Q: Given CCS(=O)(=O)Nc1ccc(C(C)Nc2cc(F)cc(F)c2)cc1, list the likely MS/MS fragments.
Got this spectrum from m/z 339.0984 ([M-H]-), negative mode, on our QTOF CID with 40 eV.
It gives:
# big peaks [30-100%]
117.059, 128.032
# mid-size peaks [5-30%]
108.026, 118.067, 181.020, 210.060
# small peaks [0-5%]
88.020
